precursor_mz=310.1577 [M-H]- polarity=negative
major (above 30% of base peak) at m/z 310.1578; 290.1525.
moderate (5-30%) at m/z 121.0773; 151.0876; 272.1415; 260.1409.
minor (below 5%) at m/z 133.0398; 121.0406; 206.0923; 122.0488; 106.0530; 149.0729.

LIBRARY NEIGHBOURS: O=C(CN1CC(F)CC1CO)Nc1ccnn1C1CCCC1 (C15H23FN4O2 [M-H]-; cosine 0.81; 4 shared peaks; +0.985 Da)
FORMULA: C15H22FN3O3
FRAGMENTS: 290.1525 C15H20N3O3-; 272.1415 C12H19FN3O3-; 260.1409 C14H18N3O2-; 151.0876 C8H11N2O-; 121.0773 C7H9N2-
SMILES: O=C(c1c[nH]nc1C1CCOCC1)N1CCCC(F)(CO)C1
INSTRUMENT: Bruker timsTOF Pro 2
COLLISION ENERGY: 20/40/60 eV combined
CCS: 173.0
